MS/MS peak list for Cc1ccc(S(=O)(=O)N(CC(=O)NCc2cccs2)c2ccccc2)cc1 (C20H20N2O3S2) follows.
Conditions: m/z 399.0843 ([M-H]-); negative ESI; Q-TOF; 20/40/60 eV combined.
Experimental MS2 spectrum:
82.9960; 14 [C4H3S-] | 91.0425; 4 [C6H5N-] | 92.0497; 4 [C6H6N-] | 106.0660; 12 [C7H8N-] | 107.0502; 2 | 144.0457; 2 [C9H6NO-] | 155.0173; 24 [C7H7O2S-] | 170.0281; 100 [C7H8NO2S-] | 182.0976; 6 | 228.0492; 4 [C13H10NOS-] | 246.0596; 34 [C13H12NO2S-] | 399.0840; 17 [C20H19N2O3S2-]
Ion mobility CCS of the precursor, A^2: 190.1
